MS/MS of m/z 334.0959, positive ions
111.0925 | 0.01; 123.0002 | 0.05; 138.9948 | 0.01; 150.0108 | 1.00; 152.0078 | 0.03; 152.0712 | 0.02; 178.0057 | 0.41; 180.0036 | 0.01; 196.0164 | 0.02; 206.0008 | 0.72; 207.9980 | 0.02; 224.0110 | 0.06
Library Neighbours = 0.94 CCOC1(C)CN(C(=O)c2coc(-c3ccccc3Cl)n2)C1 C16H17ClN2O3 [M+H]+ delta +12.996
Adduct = [M+H]+
Formula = C16H16ClN3O3
Precursor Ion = C16H17ClN3O3+
Smiles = CC1CN(C(=O)c2coc(-c3ccccc3Cl)n2)CC1C(N)=O
Instrument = Bruker timsTOF Pro 2
Collision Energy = 40 eV
Ccs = 175.5
